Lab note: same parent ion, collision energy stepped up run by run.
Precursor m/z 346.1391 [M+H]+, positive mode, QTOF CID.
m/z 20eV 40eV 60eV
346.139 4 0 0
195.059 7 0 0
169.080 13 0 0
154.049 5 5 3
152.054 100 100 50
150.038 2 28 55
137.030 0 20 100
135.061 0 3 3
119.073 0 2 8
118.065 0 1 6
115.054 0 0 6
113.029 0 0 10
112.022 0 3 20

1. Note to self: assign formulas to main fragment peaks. 150.038 C8H8NS+, 137.030 C7H7NS+, 113.029 C5H7NS+, 112.022 C5H6NS+
2. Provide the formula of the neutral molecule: C18H20FN3OS
3. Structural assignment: Cc1csc(C(NC(=O)NC2(c3ccccc3F)CC2)C2CC2)n1
4. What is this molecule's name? 1-[cyclopropyl(4-methyl-1,3-thiazol-2-yl)methyl]-3-[1-(2-fluorophenyl)cyclopropyl]urea
